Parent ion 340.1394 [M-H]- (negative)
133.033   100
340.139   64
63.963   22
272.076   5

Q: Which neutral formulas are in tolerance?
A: C17H24FNO3S (+1.7 ppm), C12H28ClN5S2 (-2.3 ppm), C12H19F4N5O2 (-2.4 ppm), C14H28FNO3S2 (-8.2 ppm), C10H25ClN7O2P (-8.5 ppm); 45 CHNOPSFCl formulas within 10 ppm
Q: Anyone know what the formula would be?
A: C17H24FNO3S
Q: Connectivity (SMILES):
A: C1CCCC1S(=O)(=O)CCC(=O)NC(C)(C)c1cccc(F)c1
Q: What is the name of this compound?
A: 3-(cyclopentanesulfonyl)-N-[2-(3-fluorophenyl)propan-2-yl]propanamide
Q: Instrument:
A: Bruker timsTOF Pro 2
Q: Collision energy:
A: stepped 20/40/60 eV
Q: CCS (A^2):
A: 178.2
